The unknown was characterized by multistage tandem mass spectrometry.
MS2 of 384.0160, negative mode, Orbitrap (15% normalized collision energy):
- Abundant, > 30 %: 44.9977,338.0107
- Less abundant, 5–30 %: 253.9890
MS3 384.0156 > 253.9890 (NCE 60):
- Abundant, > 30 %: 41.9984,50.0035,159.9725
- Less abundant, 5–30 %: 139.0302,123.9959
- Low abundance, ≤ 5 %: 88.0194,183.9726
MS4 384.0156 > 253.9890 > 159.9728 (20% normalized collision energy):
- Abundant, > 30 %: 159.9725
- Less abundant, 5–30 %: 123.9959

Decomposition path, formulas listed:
C15H12Cl2N3O5- -(C5H6O4)-> C10H6Cl2N3O-
1. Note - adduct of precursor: [M+HCOO]-
2. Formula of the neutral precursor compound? C14H11Cl2N3O3
3. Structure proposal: O=C1CC(NC(=O)c2cn(-c3ccc(Cl)c(Cl)c3)cn2)CO1
